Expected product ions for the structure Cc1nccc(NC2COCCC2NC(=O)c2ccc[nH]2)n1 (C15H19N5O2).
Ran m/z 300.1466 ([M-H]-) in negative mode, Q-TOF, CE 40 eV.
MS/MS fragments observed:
-----
[66.034,29] C4H4N-
[91.031,50] C5H3N2-
[108.056,1000] C5H6N3-
[133.059,29]
[134.070,155]
[150.068,37] C7H8N3O-
[160.088,36] C9H10N3-
[161.071,152] C9H9N2O-
[207.124,510] C10H15N4O-
[233.103,64] C11H13N4O2-
-----
Ion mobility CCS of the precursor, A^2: 176.4
